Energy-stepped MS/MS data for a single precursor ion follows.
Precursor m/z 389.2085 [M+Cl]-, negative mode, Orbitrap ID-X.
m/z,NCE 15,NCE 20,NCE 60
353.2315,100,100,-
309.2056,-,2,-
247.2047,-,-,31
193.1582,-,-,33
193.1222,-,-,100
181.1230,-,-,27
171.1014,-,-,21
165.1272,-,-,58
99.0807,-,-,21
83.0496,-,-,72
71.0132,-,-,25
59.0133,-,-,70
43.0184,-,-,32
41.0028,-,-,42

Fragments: 247.2047 C17H27O-, 193.1582 C13H21O-, 193.1222 C12H17O2-, 181.1230 C11H17O2-, 171.1014 C9H15O3-, 165.1272 C11H17O-, 99.0807 C6H11O-, 83.0496 C5H7O-
Formula: C20H34O5
Smiles: C(CC=CCC1C(O)CC(O)C1C=CC(O)CCCCC)CC(=O)O
Name: (Z)-7-[(1R,3R,5S)-3,5-dihydroxy-2-[(E,3S)-3-hydroxyoct-1-enyl]cyclopentyl]hept-5-enoic acid
